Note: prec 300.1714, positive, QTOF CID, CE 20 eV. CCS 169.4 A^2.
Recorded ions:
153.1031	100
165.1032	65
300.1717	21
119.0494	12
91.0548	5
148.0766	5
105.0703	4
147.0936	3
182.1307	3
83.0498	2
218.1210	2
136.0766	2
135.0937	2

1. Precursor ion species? [M+H]+
2. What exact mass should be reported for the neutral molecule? 299.1634
3. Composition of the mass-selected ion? C17H22N3O2+
4. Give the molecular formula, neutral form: C17H21N3O2
5. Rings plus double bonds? 9
6. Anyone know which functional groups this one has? amide, pyrazole
7. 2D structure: Cn1nccc1C1OCCC1CNC(=O)C1C=CC=CC=C1
